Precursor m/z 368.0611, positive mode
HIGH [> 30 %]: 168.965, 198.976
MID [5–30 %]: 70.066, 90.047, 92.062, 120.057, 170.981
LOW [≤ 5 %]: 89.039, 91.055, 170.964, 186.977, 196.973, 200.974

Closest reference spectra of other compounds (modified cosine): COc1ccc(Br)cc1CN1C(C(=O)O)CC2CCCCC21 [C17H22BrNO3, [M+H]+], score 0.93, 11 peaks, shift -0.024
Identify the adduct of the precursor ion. [M+H]+
Exact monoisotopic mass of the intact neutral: 367.0532
What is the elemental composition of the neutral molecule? C15H18BrN3O3
Any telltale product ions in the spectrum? 91.055 = benzyl/tropylium
Write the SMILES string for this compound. COc1ccc(Br)cc1CNC(=O)N1CC(=O)N(C2CC2)C1
Which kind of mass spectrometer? Bruker timsTOF Pro 2
Which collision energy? 40 eV
Collision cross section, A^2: 183.7
